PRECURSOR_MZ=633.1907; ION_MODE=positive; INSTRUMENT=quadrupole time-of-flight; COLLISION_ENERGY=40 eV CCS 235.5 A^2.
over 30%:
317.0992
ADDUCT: [2M+H]+
FORMULA: C13H20N2O3S2
SMILES: Cc1cc(S(N)(=O)=O)sc1C(=O)N1CCCCCCC1
